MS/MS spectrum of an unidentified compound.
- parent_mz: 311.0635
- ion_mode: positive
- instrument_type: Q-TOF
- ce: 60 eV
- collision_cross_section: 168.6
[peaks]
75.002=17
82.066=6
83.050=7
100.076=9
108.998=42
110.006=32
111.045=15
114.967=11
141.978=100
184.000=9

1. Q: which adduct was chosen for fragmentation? [M+H]+
2. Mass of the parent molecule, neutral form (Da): 310.0558
3. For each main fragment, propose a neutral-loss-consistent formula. 184.000 C6H6N3S2+, 111.045 C6H7O2+, 100.076 C5H10NO+, 83.050 C5H7O+, 82.066 C5H8N+
4. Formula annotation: C12H14N4O2S2
5. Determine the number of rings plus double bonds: 8
6. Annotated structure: NC(=O)CCCCC(=O)Nc1nc(-c2cccs2)ns1
